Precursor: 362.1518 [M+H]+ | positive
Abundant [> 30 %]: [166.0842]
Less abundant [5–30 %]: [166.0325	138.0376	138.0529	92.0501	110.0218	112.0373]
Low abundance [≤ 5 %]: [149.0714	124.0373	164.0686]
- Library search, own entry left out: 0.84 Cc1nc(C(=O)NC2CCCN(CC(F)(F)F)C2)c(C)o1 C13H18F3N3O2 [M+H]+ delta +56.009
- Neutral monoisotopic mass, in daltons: 361.1436
- Formulas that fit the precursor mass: C10H22ClF2N7O3 (+1.3 ppm), C15H27ClF3NOS (-2.4 ppm), C16H22F3N3OS (+2.6 ppm), C9H25FN7O3PS (-4.4 ppm); 78 CHNOPSFCl formulas within 10 ppm
- Formula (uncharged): C16H22F3N3OS
- Inferred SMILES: CSCc1cccnc1C(=O)N(C)C1CCN(CC(F)(F)F)CC1
- Instrument: Bruker timsTOF Pro 2
- CE: 40 eV
- CCS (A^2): 174.7
